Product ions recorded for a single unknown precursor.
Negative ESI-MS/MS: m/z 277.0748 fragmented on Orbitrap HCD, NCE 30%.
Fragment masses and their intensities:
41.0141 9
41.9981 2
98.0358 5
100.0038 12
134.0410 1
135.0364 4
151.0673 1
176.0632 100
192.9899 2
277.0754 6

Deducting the [M-H]- adduct from the precursor gives 277.0748 + 1.0073 = 278.0821 Da.
Of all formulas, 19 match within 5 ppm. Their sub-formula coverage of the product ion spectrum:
C12H11FN4O3 +2.0 ppm, 98%
C10H13F3N4S +2.8 ppm, 94%
C10H16FN2O4P -3.9 ppm, 95%
Selected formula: C12H11FN4O3 (error +2.0 ppm, RDBE 9).
Fragments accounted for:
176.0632 C9H7FN3-, loss of C3H3NO3
100.0038 C3H2NO3-, loss of C9H8FN3
Interpreted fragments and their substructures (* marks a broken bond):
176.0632 *c1nc(C)n(-c2ccc(F)cc2)n1
100.0038 *C(=O)NCC(=O)O
The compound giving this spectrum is 2-{[1-(4-fluorophenyl)-5-methyl-1H-1,2,4-triazol-3-yl]formamido}acetic acid, C12H11FN4O3, SMILES Cc1nc(C(=O)NCC(=O)O)nn1-c1ccc(F)cc1.
